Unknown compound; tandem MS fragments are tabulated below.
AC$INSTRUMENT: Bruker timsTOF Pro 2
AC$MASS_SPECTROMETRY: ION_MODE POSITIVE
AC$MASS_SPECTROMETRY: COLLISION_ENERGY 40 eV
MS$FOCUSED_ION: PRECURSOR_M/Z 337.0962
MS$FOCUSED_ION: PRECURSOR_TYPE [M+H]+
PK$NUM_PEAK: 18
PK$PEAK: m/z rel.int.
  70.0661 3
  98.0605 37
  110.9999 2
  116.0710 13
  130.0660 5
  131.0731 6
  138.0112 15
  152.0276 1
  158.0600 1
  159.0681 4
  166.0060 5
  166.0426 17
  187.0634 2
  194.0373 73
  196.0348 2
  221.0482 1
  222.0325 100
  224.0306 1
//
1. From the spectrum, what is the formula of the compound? C16H17ClN2O4
2. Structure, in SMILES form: O=C(O)C1CCN(C(=O)C2CCN(c3ccc(Cl)cc3)C2=O)C1
